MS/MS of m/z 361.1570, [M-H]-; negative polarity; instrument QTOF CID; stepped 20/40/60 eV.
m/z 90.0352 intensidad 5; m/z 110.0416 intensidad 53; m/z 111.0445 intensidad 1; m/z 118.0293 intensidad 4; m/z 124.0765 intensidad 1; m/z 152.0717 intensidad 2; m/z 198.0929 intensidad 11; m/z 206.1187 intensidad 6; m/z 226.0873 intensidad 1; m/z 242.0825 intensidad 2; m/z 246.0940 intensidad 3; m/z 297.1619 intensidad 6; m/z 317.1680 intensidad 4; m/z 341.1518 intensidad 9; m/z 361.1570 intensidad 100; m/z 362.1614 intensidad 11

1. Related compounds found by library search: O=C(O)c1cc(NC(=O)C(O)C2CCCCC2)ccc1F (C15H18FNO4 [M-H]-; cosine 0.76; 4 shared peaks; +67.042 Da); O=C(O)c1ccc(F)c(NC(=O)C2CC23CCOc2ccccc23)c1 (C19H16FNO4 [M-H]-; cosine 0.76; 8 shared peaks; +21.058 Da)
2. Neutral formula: C19H23FN2O4
3. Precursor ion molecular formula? C19H22FN2O4-
4. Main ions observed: 341.1518 C19H21N2O4-, 198.0929 C13H12NO-, 110.0416 C6H5FN-
5. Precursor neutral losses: FH (hydrogen fluoride) to 341.1518
6. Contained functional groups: carboxylic acid, amide, benzene ring, pyrrolidine, aryl fluoride
7. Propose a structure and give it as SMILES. O=C(O)c1ccc(F)c(NC(=O)C2CCCCC2C(=O)N2CCCC2)c1
8. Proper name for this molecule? 4-fluoro-3-[2-(pyrrolidine-1-carbonyl)cyclohexaneamido]benzoic acid
